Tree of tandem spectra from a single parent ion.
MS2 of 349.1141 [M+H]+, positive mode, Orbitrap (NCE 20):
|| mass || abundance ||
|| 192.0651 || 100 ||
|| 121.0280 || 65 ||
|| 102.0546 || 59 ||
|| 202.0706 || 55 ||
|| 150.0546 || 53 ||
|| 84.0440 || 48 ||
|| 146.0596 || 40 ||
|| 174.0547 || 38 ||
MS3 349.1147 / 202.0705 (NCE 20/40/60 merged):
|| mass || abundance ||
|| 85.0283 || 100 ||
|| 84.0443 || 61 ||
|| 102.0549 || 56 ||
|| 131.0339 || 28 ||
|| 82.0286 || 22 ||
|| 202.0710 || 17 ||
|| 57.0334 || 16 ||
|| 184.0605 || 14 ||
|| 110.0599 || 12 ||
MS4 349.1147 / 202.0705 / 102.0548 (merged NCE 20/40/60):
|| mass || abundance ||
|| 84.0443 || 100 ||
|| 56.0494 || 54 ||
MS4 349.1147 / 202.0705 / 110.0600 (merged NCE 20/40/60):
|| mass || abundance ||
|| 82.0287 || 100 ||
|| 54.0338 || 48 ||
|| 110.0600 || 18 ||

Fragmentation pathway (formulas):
C15H17N4O6+, minus C7H5N3O gives C8H12NO5+, minus C4H4O3 gives C4H8NO2+
C15H17N4O6+, minus C7H5N3O gives C8H12NO5+, minus C2H4O4 gives C6H8NO+
Formula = C15H16N4O6
Smiles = O=C(O)CCC(NC(=O)CCn1nnc2ccccc2c1=O)C(=O)O
